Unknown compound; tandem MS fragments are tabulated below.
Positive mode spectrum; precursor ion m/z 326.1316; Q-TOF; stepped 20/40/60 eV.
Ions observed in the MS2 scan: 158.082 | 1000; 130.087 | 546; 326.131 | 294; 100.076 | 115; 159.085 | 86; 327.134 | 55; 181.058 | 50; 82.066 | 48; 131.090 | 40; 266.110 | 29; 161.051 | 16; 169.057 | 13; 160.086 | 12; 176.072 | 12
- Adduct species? [M+H]+
- Monoisotopic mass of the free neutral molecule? 325.1238
- Report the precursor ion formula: C15H18F2N3O3+
- Base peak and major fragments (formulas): 158.082 C7H12NO3+; 130.087 C6H12NO2+; 100.076 C5H10NO+
- Peak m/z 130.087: C6H12NO2+
- Loss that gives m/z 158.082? C8H6F2N2
- Chemical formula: C15H17F2N3O3
- Double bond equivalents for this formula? 8
- List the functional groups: ester, alcohol, methoxy, tertiary amine, benzene ring, pyrrolidine, imidazole
- Annotated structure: c1ccc2c(c1)nc(CN1CC(O)CC1C(=O)OC)n2C(F)F
